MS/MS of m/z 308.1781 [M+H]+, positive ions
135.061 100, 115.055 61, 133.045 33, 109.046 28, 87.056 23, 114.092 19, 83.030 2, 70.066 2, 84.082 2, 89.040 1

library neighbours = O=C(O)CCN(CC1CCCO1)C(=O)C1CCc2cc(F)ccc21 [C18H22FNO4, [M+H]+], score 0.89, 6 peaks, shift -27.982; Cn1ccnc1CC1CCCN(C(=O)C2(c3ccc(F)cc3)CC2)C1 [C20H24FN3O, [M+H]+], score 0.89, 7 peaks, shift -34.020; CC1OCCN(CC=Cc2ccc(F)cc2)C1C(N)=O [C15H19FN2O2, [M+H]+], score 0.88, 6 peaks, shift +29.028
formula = C16H22FN3O2
smiles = O=C(NCCN1CCOCC1)NC1CCc2cc(F)ccc21
instrument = Bruker timsTOF Pro 2
collision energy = 60 eV
ccs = 175.0
